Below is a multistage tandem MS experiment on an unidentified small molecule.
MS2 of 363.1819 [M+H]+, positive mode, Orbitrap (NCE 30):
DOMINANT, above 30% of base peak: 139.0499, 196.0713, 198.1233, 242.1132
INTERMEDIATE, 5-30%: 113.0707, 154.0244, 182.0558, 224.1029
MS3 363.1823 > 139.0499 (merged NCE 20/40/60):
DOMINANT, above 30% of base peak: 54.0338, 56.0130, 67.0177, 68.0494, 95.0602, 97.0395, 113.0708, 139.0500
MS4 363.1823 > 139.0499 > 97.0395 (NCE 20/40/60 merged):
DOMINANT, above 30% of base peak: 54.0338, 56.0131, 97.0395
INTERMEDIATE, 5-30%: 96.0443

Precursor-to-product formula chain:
C18H24FN4O3+ -(C12H17FN2O)-> C6H7N2O2+ -(C2H2O)-> C4H5N2O+
What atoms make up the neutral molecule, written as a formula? C18H23FN4O3
What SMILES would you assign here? CCc1ccc(NC(=O)N2CCC3(C2)NC(=O)N(C(C)C)C3=O)cc1F
